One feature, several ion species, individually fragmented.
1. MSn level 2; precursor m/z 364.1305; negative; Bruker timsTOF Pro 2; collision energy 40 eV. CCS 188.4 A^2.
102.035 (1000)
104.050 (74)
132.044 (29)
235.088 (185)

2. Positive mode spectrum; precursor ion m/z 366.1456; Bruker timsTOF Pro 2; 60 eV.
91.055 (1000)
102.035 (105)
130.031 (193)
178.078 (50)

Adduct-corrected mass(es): 365.1378 from 364.1305 as [M-H]-; 365.1383 from 366.1456 as [M+H]+.
FORMULA: C20H19N3O4
FRAGMENTS: from the [M-H]- precursor, 235.088 C15H11N2O-
SMILES: CC(CNC(=O)c1nn(Cc2ccccc2)c(=O)c2ccccc12)C(=O)O
